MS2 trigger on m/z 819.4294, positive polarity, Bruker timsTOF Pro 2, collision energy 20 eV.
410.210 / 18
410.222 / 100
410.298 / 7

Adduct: [2M+H]+
Formula: C22H27N5O3
Precursor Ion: C44H55N10O6+
